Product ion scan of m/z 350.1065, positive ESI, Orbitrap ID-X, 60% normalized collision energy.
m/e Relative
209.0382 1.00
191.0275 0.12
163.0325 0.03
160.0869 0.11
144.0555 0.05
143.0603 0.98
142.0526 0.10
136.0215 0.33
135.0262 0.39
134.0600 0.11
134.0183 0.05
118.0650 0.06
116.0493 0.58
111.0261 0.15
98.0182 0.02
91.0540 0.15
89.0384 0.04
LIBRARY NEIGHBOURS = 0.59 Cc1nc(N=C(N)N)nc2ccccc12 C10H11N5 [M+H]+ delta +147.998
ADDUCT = [M+H]+
CANDIDATE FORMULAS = C10H16F5N5OS (-1.0 ppm), C18H15N5OS (-1.5 ppm), C18H21ClNO2P (-1.8 ppm), C12H18Cl2FN7 (+2.1 ppm), C13H19NO10 (-4.8 ppm); 41 CHNOPSFCl formulas within 5 ppm
FORMULA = C18H15N5OS
PRECURSOR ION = C18H16N5OS+
FRAGMENTS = 191.0275 C9H7N2OS+; 160.0869 C9H10N3+; 143.0603 C9H7N2+; 142.0526 C9H6N2+; 116.0493 C8H6N+
SMILES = Cc1ccc(-c2cc(C(=O)NN=Cc3c[nH]c4ccccc34)n[nH]2)s1
NAME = N'-(1H-indol-3-ylmethylene)-3-(5-methyl-2-thienyl)-1H-pyrazole-5-carbohydrazide
